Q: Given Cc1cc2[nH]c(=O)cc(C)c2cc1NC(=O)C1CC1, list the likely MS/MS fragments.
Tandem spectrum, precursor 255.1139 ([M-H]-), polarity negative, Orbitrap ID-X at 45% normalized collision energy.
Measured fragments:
W [≤ 5 %]: 41.9980 67.0184 170.0605. M [5–30 %]: 186.0791 213.0661 255.1131. S [> 30 %]: 187.0870 237.1026.
